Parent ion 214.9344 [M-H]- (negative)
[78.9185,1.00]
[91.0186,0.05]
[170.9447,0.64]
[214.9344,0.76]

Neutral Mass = 215.9422
Formula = C7H5BrO3
Fragments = 170.9447 C6H4BrO-, 91.0186 C6H3O-, 78.9185 Br-
Diagnostic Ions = 78.9185 = bromide
Class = Benzoic acids and derivatives
Smiles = O=C(O)c1ccc(Br)c(O)c1
Name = 4-Bromo-3-hydroxybenzoic acid
Instrument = Orbitrap ID-X
Collision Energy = 20% (normalized)
